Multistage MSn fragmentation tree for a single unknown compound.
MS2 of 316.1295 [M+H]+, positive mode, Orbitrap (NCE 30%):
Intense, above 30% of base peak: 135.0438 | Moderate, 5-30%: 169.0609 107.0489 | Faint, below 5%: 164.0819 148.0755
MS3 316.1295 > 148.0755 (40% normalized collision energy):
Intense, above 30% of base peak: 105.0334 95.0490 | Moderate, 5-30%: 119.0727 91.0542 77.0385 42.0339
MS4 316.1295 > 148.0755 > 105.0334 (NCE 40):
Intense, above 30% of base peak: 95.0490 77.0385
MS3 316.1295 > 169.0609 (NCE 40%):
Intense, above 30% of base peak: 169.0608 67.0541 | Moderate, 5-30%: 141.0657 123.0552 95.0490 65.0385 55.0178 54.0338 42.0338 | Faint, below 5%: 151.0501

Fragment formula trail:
C16H18N3O4+ -(C7H8N2O3)-> C9H10NO+ -(C2H5N)-> C7H5O+
- What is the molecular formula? C16H17N3O4
- Molecular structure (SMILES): Cc1n[nH]c(=O)c(C(=O)N(C)Cc2ccc(C(=O)O)cc2)c1C
